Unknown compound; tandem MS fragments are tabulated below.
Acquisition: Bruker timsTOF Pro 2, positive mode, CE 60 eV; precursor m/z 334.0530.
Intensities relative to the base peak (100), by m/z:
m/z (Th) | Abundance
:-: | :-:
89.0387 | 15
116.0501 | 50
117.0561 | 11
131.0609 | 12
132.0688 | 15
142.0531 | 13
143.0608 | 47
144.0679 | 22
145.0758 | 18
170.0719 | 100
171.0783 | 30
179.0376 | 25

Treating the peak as [M+H]+ leaves a neutral of 334.0530 - 1.0073 = 333.0457 Da.
formula_candidates=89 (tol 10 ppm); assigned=C14H12ClN5OS; error=+1.8 ppm; rdbe=11
MS2 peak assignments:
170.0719 C10H8N3+, loss of C4H5ClN2OS
143.0608 C9H7N2+, loss of C5H6ClN3OS
142.0531 C9H6N2+, loss of C5H7ClN3OS
132.0688 C8H8N2+, loss of C6H5ClN3OS
131.0609 C8H7N2+, loss of C6H6ClN3OS
89.0387 C7H5+, loss of C7H8ClN5OS
Substructures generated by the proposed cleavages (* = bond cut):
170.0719 *Cc1ccc(C)nc1-n1cc(*)cn1
Output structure Cc1ccc(CNC(=O)c2cscn2)c(-n2cc(Cl)cn2)n1, formula C14H12ClN5OS.
